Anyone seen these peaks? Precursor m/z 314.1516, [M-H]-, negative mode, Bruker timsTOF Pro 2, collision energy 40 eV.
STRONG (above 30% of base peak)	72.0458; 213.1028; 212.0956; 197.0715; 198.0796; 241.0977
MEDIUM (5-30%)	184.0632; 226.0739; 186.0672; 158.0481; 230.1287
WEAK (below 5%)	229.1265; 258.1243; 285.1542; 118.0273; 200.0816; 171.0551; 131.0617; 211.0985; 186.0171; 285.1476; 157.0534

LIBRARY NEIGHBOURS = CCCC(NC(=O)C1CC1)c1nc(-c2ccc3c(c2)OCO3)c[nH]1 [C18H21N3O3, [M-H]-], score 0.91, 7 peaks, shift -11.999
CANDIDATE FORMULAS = C17H21N3O3 (+1.9 ppm), C16H26ClNO3 (-4.0 ppm), C15H18FN7 (-6.0 ppm), C15H20F3N3O (+9.6 ppm); 34 CHNOPSFCl formulas within 10 ppm
FORMULA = C17H21N3O3
PRECURSOR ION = C17H20N3O3-
NAME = N-{1-[4-(1,3-dioxaindan-5-yl)-1H-imidazol-2-yl]butyl}propanamide
SMILES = CCCC(NC(=O)CC)c1nc(-c2ccc3c(c2)OCO3)c[nH]1
